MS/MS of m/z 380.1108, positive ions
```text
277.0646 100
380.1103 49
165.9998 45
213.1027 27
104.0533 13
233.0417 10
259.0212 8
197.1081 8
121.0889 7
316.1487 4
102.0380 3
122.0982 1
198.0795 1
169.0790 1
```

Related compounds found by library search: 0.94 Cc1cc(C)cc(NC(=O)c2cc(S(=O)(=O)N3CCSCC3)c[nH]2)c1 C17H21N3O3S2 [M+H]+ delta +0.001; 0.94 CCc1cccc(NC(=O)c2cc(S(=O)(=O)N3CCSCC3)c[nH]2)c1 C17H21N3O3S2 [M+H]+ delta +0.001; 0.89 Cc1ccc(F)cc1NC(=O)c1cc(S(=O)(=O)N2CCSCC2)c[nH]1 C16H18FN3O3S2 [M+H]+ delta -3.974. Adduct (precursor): [M+H]+. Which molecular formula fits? C17H21N3O3S2. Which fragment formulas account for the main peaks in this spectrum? 277.0646 C13H13N2O3S+, 213.1027 C13H13N2O+, 165.9998 C4H8NO2S2+. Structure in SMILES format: Cc1cccc(NC(=O)c2cc(S(=O)(=O)N3CCSCC3)c[nH]2)c1C. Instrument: Bruker timsTOF Pro 2. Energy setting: 20 eV. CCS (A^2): 198.9.
